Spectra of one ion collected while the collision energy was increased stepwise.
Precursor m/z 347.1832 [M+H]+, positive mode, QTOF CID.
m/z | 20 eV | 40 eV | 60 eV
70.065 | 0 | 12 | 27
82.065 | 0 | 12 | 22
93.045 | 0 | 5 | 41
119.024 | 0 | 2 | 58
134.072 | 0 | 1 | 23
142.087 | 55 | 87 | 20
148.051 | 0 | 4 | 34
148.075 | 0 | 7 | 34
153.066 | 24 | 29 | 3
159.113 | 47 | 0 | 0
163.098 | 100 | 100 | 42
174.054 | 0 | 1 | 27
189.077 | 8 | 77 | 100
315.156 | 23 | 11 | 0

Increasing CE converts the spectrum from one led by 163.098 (C8H11N4+) to one led by 189.077 (C9H9N4O+).
Q: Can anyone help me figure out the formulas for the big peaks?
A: 315.156 C15H19N6O2+; 189.077 C9H9N4O+; 163.098 C8H11N4+; 159.113 C7H15N2O2+; 153.066 C7H9N2O2+; 148.051 C7H6N3O+; 142.087 C7H12NO2+; 134.072 C7H8N3+
Q: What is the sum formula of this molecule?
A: C16H22N6O3
Q: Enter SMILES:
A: COC(=O)N1CCCC(NC(=O)Nc2cnc3c(c2)c(C)nn3C)C1
